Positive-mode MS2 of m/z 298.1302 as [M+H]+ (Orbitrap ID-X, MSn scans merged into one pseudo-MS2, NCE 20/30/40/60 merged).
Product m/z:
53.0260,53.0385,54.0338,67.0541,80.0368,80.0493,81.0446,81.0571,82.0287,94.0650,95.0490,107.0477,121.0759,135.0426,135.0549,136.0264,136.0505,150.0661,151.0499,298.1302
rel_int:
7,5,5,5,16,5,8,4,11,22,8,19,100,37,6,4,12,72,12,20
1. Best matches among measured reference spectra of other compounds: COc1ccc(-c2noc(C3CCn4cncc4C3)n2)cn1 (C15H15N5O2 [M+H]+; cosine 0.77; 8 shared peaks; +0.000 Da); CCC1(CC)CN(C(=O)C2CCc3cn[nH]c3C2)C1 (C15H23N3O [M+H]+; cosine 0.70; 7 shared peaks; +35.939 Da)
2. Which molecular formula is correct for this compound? C15H15N5O2
3. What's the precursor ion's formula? C15H16N5O2+
4. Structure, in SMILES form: c1(-c2noc(C3CCc4[nH]ncc4C3)n2)ccc(OC)nc1
